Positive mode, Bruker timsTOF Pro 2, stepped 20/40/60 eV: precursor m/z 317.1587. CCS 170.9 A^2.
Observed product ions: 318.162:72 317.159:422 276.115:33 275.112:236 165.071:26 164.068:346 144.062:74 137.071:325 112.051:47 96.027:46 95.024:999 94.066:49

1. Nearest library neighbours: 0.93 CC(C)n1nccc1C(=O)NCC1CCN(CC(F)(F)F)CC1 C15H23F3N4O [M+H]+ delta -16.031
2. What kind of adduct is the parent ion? [M+H]+
3. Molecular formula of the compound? C14H19F3N4O
4. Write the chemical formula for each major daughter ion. 275.112 C11H14F3N4O+; 164.068 C7H9F3N+; 144.062 C7H8F2N+; 137.071 C7H9N2O+; 112.051 C4H6N3O+; 95.024 C4H3N2O+; 94.066 C6H8N+
5. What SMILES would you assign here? n1(C(C)C)nccc1C(=O)NCC12CNCC1(C(F)(F)F)C2
